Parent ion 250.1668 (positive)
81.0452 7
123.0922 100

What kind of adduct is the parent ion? [M+H]+
Monoisotopic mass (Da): 249.1590
What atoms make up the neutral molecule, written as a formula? C12H19N5O
From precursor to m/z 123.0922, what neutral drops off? C5H9N3O
How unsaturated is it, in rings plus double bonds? 6
Please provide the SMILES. CCCn1cc(CNc2nnc(C(C)C)o2)cn1
Instrument: Bruker timsTOF Pro 2
Collision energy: 20 eV
Collision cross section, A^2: 238.0
